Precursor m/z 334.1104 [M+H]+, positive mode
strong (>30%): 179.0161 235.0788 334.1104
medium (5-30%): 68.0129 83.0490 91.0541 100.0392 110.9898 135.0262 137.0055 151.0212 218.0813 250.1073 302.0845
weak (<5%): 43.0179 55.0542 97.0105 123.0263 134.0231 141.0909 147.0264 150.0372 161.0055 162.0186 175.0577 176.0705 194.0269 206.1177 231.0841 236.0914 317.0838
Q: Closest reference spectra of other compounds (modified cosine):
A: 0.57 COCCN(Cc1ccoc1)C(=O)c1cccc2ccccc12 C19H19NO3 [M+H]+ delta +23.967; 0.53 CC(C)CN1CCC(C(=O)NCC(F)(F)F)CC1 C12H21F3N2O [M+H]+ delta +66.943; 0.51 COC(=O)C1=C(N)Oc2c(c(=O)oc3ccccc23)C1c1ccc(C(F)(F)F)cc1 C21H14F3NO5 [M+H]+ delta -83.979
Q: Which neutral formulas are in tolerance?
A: C17H19NO4S (-1.1 ppm), C11H20N5O3PS (+2.0 ppm), C11H25Cl2N3O2S (-4.0 ppm); 34 CHNOPSFCl formulas within 5 ppm
Q: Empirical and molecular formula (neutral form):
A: C17H19NO4S
Q: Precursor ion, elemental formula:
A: C17H20NO4S+
Q: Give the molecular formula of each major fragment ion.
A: 250.1073 C13H16NO4+, 235.0788 C13H15O2S+, 179.0161 C9H7O2S+
Q: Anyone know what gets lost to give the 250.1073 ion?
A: C4H4S
Q: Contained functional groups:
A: ester; ketone; methoxy; thiophene
Q: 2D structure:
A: COC(=O)C1=C(N)OC2=C(C(=O)CC(C)(C)C2)C1c1cccs1
Q: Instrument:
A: Orbitrap ID-X
Q: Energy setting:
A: NCE 20/30/60 merged
